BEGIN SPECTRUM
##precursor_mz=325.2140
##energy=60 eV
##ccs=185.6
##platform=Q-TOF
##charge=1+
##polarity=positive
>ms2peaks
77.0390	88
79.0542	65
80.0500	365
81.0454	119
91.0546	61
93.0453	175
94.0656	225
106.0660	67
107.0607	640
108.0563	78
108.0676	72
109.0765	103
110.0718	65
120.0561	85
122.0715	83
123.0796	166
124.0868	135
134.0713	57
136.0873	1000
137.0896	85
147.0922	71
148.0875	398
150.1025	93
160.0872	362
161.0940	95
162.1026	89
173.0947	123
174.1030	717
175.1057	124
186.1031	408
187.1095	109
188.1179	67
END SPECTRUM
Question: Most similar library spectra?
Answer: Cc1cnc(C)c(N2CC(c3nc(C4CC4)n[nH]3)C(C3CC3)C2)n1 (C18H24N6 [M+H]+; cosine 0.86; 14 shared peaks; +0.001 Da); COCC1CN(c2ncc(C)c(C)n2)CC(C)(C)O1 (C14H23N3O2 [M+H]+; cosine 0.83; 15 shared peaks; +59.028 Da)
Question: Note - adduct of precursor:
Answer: [M+H]+
Question: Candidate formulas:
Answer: C15H33O5P (+0.5 ppm), C18H24N6 (+1.5 ppm), C17H29ClN4 (-4.2 ppm), C12H26F2N6O2 (-5.6 ppm), C22H28O2 (-6.8 ppm); 24 CHNOPSFCl formulas within 10 ppm
Question: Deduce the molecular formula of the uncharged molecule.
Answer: C18H24N6
Question: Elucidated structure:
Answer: c1(C)nc(N2CC(c3nc(C4CC4)n[nH]3)C(C3CC3)C2)ncc1C
